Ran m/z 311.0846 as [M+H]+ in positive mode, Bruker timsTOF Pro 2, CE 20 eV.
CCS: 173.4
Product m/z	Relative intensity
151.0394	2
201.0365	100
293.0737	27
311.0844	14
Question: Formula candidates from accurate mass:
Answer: C9H15F5N2O2S (-0.4 ppm), C14H12F2N2O4 (+2.6 ppm), C14H15FN2O3S (-4.6 ppm), C14H16Cl2N4 (+6.8 ppm); 67 CHNOPSFCl formulas within 10 ppm
Question: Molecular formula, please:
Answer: C14H12F2N2O4
Question: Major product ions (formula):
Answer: 293.0737 C14H11F2N2O3+, 201.0365 C9H7F2O3+
Question: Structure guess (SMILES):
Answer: COc1cc(C(=O)Nc2cnccc2O)ccc1OC(F)F
